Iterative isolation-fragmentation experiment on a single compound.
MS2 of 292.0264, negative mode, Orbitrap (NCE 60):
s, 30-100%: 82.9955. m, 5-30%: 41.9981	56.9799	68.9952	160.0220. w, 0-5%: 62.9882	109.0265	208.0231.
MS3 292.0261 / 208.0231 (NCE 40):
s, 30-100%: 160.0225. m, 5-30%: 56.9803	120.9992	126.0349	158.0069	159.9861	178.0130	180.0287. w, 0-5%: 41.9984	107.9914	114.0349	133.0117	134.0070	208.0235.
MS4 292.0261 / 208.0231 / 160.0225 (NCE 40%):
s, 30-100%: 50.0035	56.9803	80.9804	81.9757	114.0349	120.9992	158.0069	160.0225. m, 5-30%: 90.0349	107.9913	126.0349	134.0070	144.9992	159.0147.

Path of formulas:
C11H9F3NO3S-, minus C4H4S gives C7H5F3NO3-
Adduct	[M-H]-
Formula	C11H10F3NO3S
Smiles	O=C(c1cccs1)N1CCC(C(=O)O)(C(F)(F)F)C1
